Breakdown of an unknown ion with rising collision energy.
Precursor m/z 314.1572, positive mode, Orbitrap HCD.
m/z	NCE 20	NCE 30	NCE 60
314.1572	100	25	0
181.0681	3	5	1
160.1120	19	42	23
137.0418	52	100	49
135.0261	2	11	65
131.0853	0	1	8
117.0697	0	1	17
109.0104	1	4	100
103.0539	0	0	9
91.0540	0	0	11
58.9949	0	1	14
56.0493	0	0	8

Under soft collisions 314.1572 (C19H24NOS+) leads; under hard collisions 109.0104 (C6H5S+) leads.
Which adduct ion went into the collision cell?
[M+H]+
Base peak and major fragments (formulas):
160.1120 C11H14N+, 137.0418 C8H9S+, 135.0261 C8H7S+, 117.0697 C9H9+, 109.0104 C6H5S+, 91.0540 C7H7+, 58.9949 C2H3S+
Identify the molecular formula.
C19H23NOS
Translate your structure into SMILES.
c1ccc(SCCOCCN2CCc3ccccc3C2)cc1
